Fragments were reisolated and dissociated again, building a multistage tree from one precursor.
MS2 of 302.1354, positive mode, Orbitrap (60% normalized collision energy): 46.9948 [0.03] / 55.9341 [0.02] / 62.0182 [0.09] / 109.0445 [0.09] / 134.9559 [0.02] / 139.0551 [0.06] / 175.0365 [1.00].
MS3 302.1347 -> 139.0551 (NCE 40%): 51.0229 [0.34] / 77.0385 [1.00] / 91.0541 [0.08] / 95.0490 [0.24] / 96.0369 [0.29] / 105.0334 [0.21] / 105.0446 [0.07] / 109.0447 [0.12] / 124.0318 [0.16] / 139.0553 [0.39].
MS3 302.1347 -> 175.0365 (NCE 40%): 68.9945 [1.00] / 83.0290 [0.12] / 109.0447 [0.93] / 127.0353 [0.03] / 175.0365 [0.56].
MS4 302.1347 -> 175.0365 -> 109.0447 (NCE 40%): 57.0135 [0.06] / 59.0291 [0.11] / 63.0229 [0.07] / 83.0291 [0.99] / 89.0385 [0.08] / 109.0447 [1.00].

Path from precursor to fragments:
C15H19F3NO2+ -(C7H11F2NO)-> C8H8FO+
C15H19F3NO2+ -(C7H13NO)-> C8H6F3O+
1. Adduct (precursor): [M+H]+
2. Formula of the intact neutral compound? C15H18F3NO2
3. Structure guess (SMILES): C1(O)CC2CCC(C1)N2Cc1ccc(OC(F)(F)F)cc1
